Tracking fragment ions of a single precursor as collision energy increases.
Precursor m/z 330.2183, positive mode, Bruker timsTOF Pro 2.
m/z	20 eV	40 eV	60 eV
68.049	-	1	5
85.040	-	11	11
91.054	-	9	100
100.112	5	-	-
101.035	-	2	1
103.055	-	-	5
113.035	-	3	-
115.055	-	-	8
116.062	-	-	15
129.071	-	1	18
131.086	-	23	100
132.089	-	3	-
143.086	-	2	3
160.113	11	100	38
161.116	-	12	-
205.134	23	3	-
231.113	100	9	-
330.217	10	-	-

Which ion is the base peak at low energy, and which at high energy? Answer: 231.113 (C13H15N2O2+) and 91.054 (C7H7+), respectively.
1. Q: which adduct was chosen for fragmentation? [M+H]+
2. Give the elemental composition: C19H27N3O2
3. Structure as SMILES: O=C(CN1CCC(c2ccccc2)C1)NC(=O)NC1CCCCC1
4. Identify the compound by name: 1-cyclohexyl-3-[2-(3-phenylpyrrolidin-1-yl)acetyl]urea
